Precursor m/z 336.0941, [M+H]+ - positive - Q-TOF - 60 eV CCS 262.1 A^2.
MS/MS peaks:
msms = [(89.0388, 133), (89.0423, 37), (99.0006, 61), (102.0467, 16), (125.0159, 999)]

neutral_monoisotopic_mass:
335.0859
The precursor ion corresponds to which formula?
C16H19ClN3OS+
Fragmentation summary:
125.0159 C7H6Cl+, 89.0423 C4H9S+, 89.0388 C7H5+
Peak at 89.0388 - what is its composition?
C7H5+
Fragment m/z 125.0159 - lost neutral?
C9H13N3OS
Which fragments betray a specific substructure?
125.0159 = chlorobenzyl
Anyone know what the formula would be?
C16H18ClN3OS
What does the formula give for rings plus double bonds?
9
Substructures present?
amide; thioether; benzene ring; pyrazole; aryl chloride
Canonical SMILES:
O=C(NC1CCSCC1)c1cnn(Cc2ccccc2Cl)c1
